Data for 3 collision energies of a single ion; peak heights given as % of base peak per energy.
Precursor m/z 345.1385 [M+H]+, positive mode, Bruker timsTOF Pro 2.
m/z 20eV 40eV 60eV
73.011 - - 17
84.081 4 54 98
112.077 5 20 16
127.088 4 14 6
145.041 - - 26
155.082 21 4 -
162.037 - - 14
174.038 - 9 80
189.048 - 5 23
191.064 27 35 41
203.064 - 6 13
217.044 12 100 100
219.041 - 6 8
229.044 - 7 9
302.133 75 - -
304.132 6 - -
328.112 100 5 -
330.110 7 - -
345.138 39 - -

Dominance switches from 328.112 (C17H18N3O2S+) to 217.044 (C11H9N2OS+) across the collision energy range.
1. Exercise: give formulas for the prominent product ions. 328.112 C17H18N3O2S+, 302.133 C16H20N3OS+, 217.044 C11H9N2OS+, 203.064 C11H11N2S+, 191.064 C10H11N2S+, 189.048 C10H9N2S+, 174.038 C10H8NS+, 162.037 C9H8NS+
2. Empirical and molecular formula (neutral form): C17H20N4O2S
3. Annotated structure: Cc1csc(-c2cccc(NC(=O)C3CCCN(C(N)=O)C3)c2)n1
